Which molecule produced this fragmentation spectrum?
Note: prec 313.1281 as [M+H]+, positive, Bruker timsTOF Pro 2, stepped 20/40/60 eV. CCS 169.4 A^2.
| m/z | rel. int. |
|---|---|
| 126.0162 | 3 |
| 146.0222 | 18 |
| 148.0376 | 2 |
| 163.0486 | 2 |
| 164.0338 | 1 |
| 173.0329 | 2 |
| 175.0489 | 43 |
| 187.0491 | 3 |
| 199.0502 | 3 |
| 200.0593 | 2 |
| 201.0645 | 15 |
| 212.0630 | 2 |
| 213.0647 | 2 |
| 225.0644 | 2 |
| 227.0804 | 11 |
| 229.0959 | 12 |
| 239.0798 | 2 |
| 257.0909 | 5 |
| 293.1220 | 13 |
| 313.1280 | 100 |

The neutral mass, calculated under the [M+H]+ assumption, is 313.1281 - 1.0073 = 312.1208 Da.
Within 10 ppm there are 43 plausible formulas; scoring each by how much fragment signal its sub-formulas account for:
C9H21FN6OS2 +1.9 ppm, 92%
C10H21ClN4O5 +2.5 ppm, 83%
C9H21N4O6P +3.1 ppm, 86%
C14H15F3N4O +3.3 ppm, 95%
C12H12N10O +4.1 ppm, 88%
Looks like C14H15F3N4O is the answer: fragments fit, +3.3 ppm, RDBE 8.
Interpreting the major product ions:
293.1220 C14H15F2N4O+, loss of hydrogen fluoride (FH)
229.0959 C11H12F3N2+, loss of C3H4N2O
227.0804 C11H10F3N2+, loss of C3H6N2O
201.0645 C9H8F3N2+, loss of C5H8N2O
175.0489 C7H6F3N2+, loss of C7H10N2O
146.0222 C6H3F3N+, loss of C8H13N3O
Substructure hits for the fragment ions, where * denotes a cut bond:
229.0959 *C1CCN(c2ccc(C(F)(F)F)cn2)CC1
227.0804 *C1CCN(c2ccc(C(F)(F)F)cn2)CC1
146.0222 *c1ccc(C(F)(F)F)cn1
Match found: C14H15F3N4O / Cc1noc(C2CCN(c3ccc(C(F)(F)F)cn3)CC2)n1
